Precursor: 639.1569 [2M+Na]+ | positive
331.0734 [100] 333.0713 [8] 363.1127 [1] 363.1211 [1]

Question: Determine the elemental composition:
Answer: C14H16N2O4S
Question: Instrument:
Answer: Bruker timsTOF Pro 2
Question: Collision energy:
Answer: 20 eV
Question: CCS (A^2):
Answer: 242.8
